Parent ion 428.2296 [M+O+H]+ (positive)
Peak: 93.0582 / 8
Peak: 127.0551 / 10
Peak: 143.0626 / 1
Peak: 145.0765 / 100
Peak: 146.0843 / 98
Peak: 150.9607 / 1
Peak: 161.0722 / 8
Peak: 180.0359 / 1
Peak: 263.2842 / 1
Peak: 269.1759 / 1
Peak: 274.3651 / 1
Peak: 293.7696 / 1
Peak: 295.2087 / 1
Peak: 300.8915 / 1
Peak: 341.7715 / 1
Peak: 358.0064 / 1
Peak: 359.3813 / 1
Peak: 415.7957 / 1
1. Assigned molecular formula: C22H29N5O3
2. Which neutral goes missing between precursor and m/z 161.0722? C13H21N3O3
3. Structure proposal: CCOC1(c2nc(C3CCCO3)no2)CCN(Cc2cn3c(C)cccc3n2)CC1
4. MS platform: Bruker timsTOF Pro 2
5. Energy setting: 60 eV
6. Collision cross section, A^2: 210.7
